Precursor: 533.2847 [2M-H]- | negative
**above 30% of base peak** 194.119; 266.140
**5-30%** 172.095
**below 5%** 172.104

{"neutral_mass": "267.1471", "formula": "C14H21NO4", "fragments": "266.140 C14H20NO4-; 194.119 C11H16NO2-", "smiles": "O=C(O)CCN(C(=O)C1CC=CC1)C1CCOCC1", "instrument": "Bruker timsTOF Pro 2", "collision_energy": "20/40/60 eV combined", "ccs": "235.6"}
